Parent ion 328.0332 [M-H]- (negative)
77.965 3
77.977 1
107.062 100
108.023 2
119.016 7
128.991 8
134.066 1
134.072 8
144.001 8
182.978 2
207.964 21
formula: C13H13ClFN3O2S
groups: sulfonamide; benzene ring; pyrazole; aryl fluoride; aryl chloride
smiles: CC1CN(S(=O)(=O)c2cc(F)ccc2Cl)Cc2c[nH]nc21
instrument: Bruker timsTOF Pro 2
collision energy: 40 eV
ccs: 167.0
